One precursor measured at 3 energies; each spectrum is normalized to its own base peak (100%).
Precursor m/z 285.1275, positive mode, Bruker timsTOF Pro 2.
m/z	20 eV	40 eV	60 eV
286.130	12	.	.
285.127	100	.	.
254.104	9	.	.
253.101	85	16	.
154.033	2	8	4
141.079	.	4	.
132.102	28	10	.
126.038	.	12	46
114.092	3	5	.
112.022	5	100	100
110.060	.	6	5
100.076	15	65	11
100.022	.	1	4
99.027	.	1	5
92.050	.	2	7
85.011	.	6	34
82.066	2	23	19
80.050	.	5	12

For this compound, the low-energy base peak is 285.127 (C13H21N2O3S+) and the high-energy base peak is 112.022 (C5H6NS+).
The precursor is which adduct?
[M+H]+
Annotate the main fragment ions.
253.101 C12H17N2O2S+, 132.102 C6H14NO2+, 126.038 C6H8NS+, 112.022 C5H6NS+, 100.076 C5H10NO+, 82.066 C5H8N+, 80.050 C5H6N+
Neutral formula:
C13H20N2O3S
Compound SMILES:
COCC1CC(O)CN1C(=O)CCc1scnc1C
Compound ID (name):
1-[(2R,4R)-4-hydroxy-2-(methoxymethyl)pyrrolidin-1-yl]-3-(4-methyl-1,3-thiazol-5-yl)propan-1-one
